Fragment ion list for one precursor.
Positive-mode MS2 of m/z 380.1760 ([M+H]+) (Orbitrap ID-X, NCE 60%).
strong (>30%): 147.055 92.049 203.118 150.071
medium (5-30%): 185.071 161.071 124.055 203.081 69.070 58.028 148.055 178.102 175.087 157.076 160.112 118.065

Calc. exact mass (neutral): 379.1696. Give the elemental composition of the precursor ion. C22H23FN3O2+. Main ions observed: 185.071 C11H9N2O+, 161.071 C9H9N2O+, 150.071 C9H9FN+, 147.055 C8H7N2O+, 92.049 C6H6N+. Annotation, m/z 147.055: C8H7N2O+. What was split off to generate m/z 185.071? C11H14FNO. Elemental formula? C22H22FN3O2. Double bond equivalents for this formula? 13. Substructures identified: amide; benzene ring; imidazole; aryl fluoride. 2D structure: O=C(CCCc1ccc2[nH]c(=O)[nH]c2c1)N1CC2(CCC2)c2c(F)cccc21.
